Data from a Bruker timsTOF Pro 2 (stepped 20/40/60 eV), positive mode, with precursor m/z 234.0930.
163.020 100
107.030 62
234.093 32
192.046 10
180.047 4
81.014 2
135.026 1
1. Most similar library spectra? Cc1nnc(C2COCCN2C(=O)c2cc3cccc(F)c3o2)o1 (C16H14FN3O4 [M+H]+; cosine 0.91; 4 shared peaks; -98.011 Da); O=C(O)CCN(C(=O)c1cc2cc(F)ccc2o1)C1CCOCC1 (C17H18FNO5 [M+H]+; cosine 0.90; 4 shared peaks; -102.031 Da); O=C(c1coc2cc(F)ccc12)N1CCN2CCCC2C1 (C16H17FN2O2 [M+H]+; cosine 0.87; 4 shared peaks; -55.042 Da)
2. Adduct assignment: [M+H-H2O]+
3. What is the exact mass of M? 251.0958
4. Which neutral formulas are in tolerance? C13H14FNO3 (+2.1 ppm), C11H16F3NS (+2.9 ppm), C9H13N7S (+3.9 ppm), C8H15ClFN5O (+5.5 ppm), C8H14F5NO2 (+7.2 ppm); 16 CHNOPSFCl formulas within 10 ppm
5. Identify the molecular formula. C13H14FNO3
6. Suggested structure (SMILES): CC(CO)CNC(=O)c1cc2cccc(F)c2o1
